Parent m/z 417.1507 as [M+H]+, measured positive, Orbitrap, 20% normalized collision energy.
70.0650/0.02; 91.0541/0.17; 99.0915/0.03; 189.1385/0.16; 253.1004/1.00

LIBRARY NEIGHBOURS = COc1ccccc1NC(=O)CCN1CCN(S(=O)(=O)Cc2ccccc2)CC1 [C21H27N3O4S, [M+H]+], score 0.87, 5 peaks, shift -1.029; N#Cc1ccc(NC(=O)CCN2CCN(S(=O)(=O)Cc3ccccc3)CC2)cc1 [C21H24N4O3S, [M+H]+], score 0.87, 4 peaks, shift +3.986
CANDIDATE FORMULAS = C13H26ClF5N4OS (-0.4 ppm), C10H23F2N10O2PS (+0.6 ppm), C19H21FN6O2S (+0.8 ppm), C21H22ClFN4O2 (+4.5 ppm); 90 CHNOPSFCl formulas within 5 ppm
FORMULA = C19H21FN6O2S
PRECURSOR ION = C19H22FN6O2S+
DIAGNOSTIC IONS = 91.0541 = benzyl/tropylium
SMILES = O=S(=O)(Cc1ccccc1)N1CCN(Cc2nnnn2-c2cccc(F)c2)CC1
